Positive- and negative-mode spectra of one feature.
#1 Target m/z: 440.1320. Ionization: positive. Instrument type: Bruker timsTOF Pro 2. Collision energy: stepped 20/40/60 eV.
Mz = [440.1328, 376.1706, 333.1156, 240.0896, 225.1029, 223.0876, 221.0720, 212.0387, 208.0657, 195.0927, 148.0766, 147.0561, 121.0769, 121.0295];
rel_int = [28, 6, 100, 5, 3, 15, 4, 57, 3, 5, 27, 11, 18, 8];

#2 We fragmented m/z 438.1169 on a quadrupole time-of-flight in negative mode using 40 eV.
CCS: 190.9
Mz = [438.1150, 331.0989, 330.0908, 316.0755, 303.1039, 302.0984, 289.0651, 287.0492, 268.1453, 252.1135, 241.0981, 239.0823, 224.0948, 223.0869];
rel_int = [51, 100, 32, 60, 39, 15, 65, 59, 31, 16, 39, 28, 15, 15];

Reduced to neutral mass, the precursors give 439.1247 from 440.1320 as [M+H]+, 439.1242 from 438.1169 as [M-H]-.
Formula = C19H25N3O5S2
Fragments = from the [M-H]- precursor, 330.0908 C16H16N3O3S-, 316.0755 C15H14N3O3S-, 289.0651 C14H13N2O3S-, 287.0492 C14H11N2O3S-, 223.0869 C14H11N2O-
Smiles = CCCS(=O)(=O)Nc1cccc(NC(=O)c2ccc(S(=O)(=O)NCC)cc2)c1C
